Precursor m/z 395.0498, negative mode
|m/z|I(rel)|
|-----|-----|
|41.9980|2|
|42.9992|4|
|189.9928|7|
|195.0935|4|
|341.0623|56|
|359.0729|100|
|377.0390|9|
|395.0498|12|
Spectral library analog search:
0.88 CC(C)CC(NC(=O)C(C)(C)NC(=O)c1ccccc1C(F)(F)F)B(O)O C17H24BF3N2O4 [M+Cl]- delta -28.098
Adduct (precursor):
[M+Cl]-
Formula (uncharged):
C14H19BCl2N2O4
Note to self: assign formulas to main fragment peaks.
359.0729 C14H18BCl2N2O4-, 341.0623 C14H16BCl2N2O3-, 42.9992 BO2-
Structurally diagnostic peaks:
41.9980 = cyanate
Structure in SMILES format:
CC(C)CC(NC(=O)CNC(=O)c1cc(Cl)ccc1Cl)B(O)O
What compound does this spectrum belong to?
Ixazomib
Instrument:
Orbitrap ID-X
Which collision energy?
NCE 15/20/60 merged
